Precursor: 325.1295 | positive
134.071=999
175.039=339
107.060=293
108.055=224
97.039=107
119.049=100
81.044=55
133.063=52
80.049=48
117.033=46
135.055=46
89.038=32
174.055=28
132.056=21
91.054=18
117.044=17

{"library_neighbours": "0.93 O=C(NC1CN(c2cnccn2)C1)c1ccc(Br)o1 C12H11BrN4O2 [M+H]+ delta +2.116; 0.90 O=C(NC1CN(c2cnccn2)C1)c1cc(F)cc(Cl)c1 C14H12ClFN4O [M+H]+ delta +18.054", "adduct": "[M+H]+", "candidate_formulas": "C17H16N4O3 (-0.1 ppm), C14H25FO3S2 (-2.1 ppm), C11H22Cl2N6O (-3.1 ppm), C12H16F4N4O2 (+4.0 ppm), C14H22F2O4S (+4.7 ppm); 25 CHNOPSFCl formulas within 5 ppm", "formula": "C17H16N4O3", "precursor_ion": "C17H17N4O3+", "smiles": "COc1cccc2cc(C(=O)NC3CN(c4cnccn4)C3)oc12", "instrument": "Orbitrap ID-X", "collision_energy": "NCE 60%"}
